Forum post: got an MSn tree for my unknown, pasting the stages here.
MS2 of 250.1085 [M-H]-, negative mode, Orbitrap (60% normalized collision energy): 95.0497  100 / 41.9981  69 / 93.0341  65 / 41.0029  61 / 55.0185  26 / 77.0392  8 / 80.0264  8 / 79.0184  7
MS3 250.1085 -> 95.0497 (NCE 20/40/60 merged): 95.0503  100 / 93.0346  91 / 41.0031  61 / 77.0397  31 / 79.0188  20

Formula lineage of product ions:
C13H16NO4- -(C7H9NO3)-> C6H7O-
Question: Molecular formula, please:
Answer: C13H17NO4
Question: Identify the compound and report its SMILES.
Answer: Cc1cc(C)c(C(=O)N2CCC(C)(C(=O)O)C2)o1
